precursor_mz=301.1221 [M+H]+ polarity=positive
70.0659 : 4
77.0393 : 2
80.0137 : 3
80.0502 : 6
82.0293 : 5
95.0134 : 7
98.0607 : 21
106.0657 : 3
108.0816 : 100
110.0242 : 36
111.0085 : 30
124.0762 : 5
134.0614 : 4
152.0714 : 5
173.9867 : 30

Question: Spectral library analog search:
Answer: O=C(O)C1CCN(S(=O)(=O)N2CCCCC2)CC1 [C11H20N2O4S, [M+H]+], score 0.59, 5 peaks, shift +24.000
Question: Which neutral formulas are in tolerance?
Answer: C13H17F5O2 (-0.2 ppm), C13H20N2O4S (+1.5 ppm), C13H21ClN4S (-9.1 ppm), C10H24N2O4S2 (-9.7 ppm); 44 CHNOPSFCl formulas within 10 ppm
Question: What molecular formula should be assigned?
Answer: C13H20N2O4S
Question: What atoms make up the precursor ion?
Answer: C13H21N2O4S+
Question: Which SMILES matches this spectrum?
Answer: C(=O)(c1ccc(S(=O)(=O)NC(C)(C)C)o1)N1CCCC1
Question: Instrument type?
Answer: Bruker timsTOF Pro 2
Question: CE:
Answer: 60 eV
Question: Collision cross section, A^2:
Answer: 172.4
